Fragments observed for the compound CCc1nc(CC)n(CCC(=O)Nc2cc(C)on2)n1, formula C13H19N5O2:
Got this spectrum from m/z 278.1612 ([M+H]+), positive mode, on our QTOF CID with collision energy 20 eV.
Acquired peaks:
99.056 10
108.045 2
111.056 5
126.103 68
135.056 3
153.067 100
180.114 37
278.162 61
Collision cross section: 166.2
